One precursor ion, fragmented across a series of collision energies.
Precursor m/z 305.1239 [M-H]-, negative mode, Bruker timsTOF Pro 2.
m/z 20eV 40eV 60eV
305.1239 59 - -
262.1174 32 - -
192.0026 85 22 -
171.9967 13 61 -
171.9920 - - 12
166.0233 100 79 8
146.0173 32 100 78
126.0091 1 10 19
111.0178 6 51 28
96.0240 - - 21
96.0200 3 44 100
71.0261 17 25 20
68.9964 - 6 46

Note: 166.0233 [C4H3F3N3O-] is the top peak at low CE, replaced by 96.0200 [C3H2N3O-] once the energy is high.
Product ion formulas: 192.0026 C5HF3N3O2-, 171.9967 C5F2N3O2-, 166.0233 C4H3F3N3O-, 146.0173 C4H2F2N3O-, 126.0091 C4HFN3O-, 111.0178 C2H2F3N2-, 96.0200 C3H2N3O-, 71.0261 C2H3N2O-. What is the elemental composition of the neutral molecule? C12H17F3N4O2. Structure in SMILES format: C1CC1(CCC)CNC(=O)NCc1nc(C(F)(F)F)no1.
